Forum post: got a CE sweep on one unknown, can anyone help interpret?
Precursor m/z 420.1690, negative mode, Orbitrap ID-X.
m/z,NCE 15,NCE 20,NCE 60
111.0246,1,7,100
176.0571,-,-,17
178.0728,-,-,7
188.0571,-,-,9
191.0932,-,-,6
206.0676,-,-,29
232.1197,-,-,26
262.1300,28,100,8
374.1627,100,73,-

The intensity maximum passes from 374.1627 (C18H21FN5O3-) at low energy to 111.0246 (C6H4FO-) at high energy.
Q: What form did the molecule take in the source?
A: [M+HCOO]-
Q: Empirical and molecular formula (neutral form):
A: C18H22FN5O3
Q: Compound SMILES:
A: CC(C)(C)n1ncc2c(=O)[nH]c(NCC(O)COc3ccc(F)cc3)nc21
